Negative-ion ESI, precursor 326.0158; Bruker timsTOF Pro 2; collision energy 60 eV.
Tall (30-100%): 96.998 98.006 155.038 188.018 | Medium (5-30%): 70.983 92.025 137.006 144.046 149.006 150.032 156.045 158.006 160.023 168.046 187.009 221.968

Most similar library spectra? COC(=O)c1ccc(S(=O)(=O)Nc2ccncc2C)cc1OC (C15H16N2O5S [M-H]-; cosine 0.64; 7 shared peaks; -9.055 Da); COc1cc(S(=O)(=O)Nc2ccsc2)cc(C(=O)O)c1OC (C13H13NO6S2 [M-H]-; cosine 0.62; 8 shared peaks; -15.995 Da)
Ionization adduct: [M-H]-
What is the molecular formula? C13H13NO5S2
Lost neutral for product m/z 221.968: C4H8O3
Substructures: ester; methoxy; sulfonamide; benzene ring; thiophene
Elucidated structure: COC(=O)c1ccc(S(=O)(=O)Nc2ccsc2)cc1OC
